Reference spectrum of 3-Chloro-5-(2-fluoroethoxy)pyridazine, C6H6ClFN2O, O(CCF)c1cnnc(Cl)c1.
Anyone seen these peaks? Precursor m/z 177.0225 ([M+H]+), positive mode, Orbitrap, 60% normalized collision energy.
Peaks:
mass/charge | I | Ion
40.018 | 0.04 | 
44.013 | 0.05 | 
47.029 | 0.15 | C2H4F+
50.014 | 0.03 | 
62.963 | 0.04 | 
65.002 | 0.10 | 
68.013 | 0.95 | 
103.019 | 0.03 | 
104.026 | 0.04 | 
105.987 | 0.03 | 
131.000 | 1.00 | 
